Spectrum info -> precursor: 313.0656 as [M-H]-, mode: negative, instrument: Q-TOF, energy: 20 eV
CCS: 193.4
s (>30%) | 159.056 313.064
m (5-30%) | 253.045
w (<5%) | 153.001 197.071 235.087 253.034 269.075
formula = C16H14N2O3S
groups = carboxylic acid, amide, benzene ring, indole, thiophene
smiles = O=C(O)CC(NC(=O)c1ccc2cc[nH]c2c1)c1cccs1
